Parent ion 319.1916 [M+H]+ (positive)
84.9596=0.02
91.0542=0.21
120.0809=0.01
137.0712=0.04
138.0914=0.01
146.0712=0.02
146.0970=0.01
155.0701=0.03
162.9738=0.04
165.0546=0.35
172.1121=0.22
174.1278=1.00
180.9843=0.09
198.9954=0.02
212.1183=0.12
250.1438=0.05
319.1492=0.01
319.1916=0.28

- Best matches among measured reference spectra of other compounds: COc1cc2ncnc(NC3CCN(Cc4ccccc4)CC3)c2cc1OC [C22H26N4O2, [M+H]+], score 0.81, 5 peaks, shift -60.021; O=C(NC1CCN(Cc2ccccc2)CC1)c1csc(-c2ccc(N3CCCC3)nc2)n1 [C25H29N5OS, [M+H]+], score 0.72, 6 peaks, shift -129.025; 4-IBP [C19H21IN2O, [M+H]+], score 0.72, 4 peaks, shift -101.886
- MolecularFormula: C20H22N4
- Propose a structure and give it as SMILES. c1ccc(CN2CCC(Nc3ncnc4ccccc34)CC2)cc1
- Which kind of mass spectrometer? Orbitrap ID-X
- Which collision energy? NCE 30
